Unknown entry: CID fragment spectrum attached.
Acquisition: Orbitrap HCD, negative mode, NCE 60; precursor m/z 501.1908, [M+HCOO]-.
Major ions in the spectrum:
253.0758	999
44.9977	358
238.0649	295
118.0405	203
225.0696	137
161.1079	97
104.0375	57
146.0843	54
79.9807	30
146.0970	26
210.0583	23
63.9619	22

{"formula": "C22H28N6O3S", "smiles": "CCC(C)n1nnc2cc(S(=O)(=O)N3CCC(C(=O)NCc4cccnc4)CC3)ccc21", "name": "1-{[1-(BUTAN-2-YL)-1H-1,2,3-BENZOTRIAZOL-5-YL]SULFONYL}-N-[(PYRIDIN-3-YL)METHYL]PIPERIDINE-4-CARBOXAMIDE"}
